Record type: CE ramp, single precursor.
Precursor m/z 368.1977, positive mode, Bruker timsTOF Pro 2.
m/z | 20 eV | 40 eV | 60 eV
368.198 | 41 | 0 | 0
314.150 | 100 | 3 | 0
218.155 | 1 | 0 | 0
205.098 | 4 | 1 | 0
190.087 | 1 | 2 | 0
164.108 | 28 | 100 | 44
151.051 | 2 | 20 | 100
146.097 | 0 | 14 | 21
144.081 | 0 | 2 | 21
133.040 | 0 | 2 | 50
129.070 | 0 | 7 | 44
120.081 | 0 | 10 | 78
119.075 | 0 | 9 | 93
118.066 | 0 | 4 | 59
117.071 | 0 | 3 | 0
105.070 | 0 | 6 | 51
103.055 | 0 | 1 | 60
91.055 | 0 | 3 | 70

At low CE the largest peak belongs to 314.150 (C17H20N3O3+); by high CE, 151.051 (C7H7N2O2+) is largest.
- Which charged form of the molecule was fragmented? [M+H]+
- Give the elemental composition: C21H25N3O3
- SMILES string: O=C(NCc1ccnc(OCC2CC2)c1)N1CCOC(c2ccccc2)C1
